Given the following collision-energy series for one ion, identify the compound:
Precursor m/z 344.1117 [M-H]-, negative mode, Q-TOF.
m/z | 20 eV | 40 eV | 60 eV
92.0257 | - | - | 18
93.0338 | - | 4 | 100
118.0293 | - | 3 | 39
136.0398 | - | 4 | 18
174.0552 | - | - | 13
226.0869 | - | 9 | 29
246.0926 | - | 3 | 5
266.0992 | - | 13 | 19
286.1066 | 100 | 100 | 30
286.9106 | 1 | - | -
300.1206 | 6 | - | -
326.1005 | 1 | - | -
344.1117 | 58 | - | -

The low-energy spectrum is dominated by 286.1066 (C14H15F3NO2-), the high-energy spectrum by 93.0338 (C6H5O-).
Fragments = 286.1066 C14H15F3NO2-; 266.0992 C14H14F2NO2-; 226.0869 C14H12NO2-; 174.0552 C10H8NO2-; 136.0398 C7H6NO2-; 118.0293 C7H4NO-; 93.0338 C6H5O-; 92.0257 C6H4O-
Formula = C16H18F3NO4
Smiles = C(=O)(NC1CCCCC1C(F)(F)F)c1cccc(OCC(=O)O)c1
